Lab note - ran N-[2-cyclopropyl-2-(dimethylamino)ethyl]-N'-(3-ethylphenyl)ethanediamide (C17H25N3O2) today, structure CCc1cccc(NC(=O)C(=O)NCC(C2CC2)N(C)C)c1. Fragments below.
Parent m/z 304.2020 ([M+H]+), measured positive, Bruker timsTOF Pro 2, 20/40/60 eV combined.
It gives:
77.0391	6	C6H5+
79.0548	7	C6H7+
84.0813	20	C5H10N+
103.0550	7	C8H7+
105.0705	19	C8H9+
110.0605	4	C6H8NO+
120.0812	11	C8H10N+
122.0970	5	C8H12N+
148.0764	14	C9H10NO+
193.0979	2	C10H13N2O2+
205.0977	12	C11H13N2O2+
259.1446	100	C15H19N2O2+
304.2024	48	C17H26N3O2+
Collision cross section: 184.3
